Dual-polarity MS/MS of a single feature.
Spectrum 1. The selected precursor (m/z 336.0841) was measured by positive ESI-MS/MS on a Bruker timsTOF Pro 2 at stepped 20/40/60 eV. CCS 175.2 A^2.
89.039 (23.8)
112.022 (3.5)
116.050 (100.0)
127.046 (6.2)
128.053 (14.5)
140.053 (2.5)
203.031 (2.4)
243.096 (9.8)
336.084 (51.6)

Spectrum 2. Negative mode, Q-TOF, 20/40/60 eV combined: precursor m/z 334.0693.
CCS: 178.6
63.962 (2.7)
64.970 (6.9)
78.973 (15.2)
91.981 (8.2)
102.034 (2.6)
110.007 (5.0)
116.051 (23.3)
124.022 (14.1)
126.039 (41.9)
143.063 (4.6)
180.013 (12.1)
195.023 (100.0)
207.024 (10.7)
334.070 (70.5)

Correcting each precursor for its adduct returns 335.0768 from 336.0841 as [M+H]+, 335.0766 from 334.0693 as [M-H]-.
- Which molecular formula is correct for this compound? C15H17N3O2S2
- Give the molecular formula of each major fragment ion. from the [M-H]- precursor, 195.023 C8H7N2O2S-, 126.039 C6H8NS-, 124.022 C6H6NS-, 116.051 C8H6N-, 78.973 HNO2S-
- What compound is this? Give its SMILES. S(=O)(=O)(Cc1cccc(C#N)c1)NCCc1ncc(CC)s1
